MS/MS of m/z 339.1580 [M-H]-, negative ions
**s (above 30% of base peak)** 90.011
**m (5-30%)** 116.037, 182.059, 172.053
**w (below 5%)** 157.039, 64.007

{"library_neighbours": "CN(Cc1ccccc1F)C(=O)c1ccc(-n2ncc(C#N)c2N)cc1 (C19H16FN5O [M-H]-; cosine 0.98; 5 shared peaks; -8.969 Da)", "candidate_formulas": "C17H20N6O2 (+1.5 ppm), C14H21FN6O3 (-1.9 ppm), C16H30ClFO2S (+4.0 ppm), C18H29O2PS (+7.9 ppm); 49 CHNOPSFCl formulas within 10 ppm", "formula": "C17H20N6O2", "rdbe": "11", "groups": "amide; tertiary amine; nitrile; benzene ring; morpholine; pyrazole", "smiles": "N#Cc1cnn(-c2ccc(C(=O)NCCN3CCOCC3)cc2)c1N", "instrument": "Bruker timsTOF Pro 2", "collision_energy": "60 eV", "ccs": "192.5"}
